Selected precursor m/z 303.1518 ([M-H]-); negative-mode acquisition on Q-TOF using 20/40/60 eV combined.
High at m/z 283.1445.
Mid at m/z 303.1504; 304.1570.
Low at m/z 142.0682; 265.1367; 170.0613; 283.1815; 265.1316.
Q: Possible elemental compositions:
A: C9H23ClF2N6O (+0.3 ppm), C17H21FN2O2 (+1.2 ppm), C11H23F3N2O4 (-6.3 ppm); 23 CHNOPSFCl formulas within 10 ppm
Q: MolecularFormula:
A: C17H21FN2O2
Q: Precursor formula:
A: C17H20FN2O2-
Q: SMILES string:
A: FC1(CO)CCCN(C(=O)CCc2ccc3[nH]ccc3c2)C1
